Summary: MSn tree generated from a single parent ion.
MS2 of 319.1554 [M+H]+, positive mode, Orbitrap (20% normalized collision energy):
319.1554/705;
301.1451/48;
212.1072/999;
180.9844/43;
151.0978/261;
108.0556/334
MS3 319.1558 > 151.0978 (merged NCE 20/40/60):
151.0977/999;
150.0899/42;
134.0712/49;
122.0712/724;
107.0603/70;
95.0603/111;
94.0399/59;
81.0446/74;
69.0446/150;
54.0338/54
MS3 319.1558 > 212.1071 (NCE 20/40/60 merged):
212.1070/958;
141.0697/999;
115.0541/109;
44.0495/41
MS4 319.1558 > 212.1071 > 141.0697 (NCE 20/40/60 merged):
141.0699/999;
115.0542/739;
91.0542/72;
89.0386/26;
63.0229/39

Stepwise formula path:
C19H19N4O+ -(C12H8O)-> C7H11N4+
C19H19N4O+ -(C5H5N3)-> C14H14NO+ -(C3H5NO)-> C11H9+
Neutral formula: C19H18N4O
Structure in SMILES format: O=C(Cc1cccc2ccccc12)NCCn1ccn2nccc12
